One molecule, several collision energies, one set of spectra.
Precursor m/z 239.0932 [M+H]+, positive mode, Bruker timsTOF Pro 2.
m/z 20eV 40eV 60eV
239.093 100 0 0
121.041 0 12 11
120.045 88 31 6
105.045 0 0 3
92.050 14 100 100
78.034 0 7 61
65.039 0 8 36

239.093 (C13H11N4O+) is most intense at low collision energy but is overtaken by 92.050 (C6H6N+) at high collision energy.
- Note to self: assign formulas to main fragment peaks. 92.050 C6H6N+; 78.034 C5H4N+
- Candidate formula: C13H10N4O
- Proposed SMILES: c1nccc(C)c1-c1nc(-c2ccccn2)no1
